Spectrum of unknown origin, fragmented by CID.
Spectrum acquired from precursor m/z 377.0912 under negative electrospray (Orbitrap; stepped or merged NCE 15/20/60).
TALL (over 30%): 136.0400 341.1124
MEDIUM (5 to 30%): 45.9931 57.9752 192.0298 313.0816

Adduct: [M+Cl]-
Neutral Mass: 342.1216
Formula: C18H18N2O5
Rdbe: 11
Class: Organic acids and derivatives > Carboxylic acids and derivatives > Amino acids, peptides, and analogues
Smiles: C(C)OC(=O)C(Cc1ccc([N+](=O)[O-])cc1)NC(=O)c1ccccc1
